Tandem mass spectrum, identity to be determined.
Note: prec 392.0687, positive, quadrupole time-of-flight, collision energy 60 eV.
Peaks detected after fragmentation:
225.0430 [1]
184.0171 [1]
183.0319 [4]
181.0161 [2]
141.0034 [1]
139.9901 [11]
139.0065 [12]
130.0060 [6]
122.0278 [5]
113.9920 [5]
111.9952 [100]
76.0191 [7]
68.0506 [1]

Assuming [M+H]+, subtracting the adduct gives 392.0687 - 1.0073 = 391.0614 Da for the neutral.
Only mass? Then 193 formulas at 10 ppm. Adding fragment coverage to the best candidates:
C13H15F6N3S2 +0.7 ppm, 100%
C11H12F3N9S2 +1.3 ppm, 100%
C12H17N5O6S2 -1.5 ppm, 100%
C14H18ClN3O6S +2.4 ppm, 100%
C14H18ClN3O6S and C13H15F6N3S2 tie on the fragments. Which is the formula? C14H18ClN3O6S (+2.4 ppm, RDBE 7).
Fragment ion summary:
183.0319 C8H8ClN2O+, loss of C6H11NO5S
139.9901 C6H3ClNO+, loss of C8H16N2O5S
122.0278 C3H8NO2S+, loss of C11H11ClN2O4
111.9952 C5H3ClN+, loss of C9H16N2O6S
76.0191 C5H2N+, loss of C9H17ClN2O6S
Substructure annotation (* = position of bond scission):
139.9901 *C(=O)c1ccc(Cl)cn1
122.0278 *CN(C*)S(C)(=O)=O
111.9952 *c1ccc(Cl)cn1
76.0191 *c1ccc(*)nc1
The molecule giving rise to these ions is c1nc(C(=O)N2CCOC(CN(CC(=O)O)S(C)(=O)=O)C2)ccc1Cl (C14H18ClN3O6S).
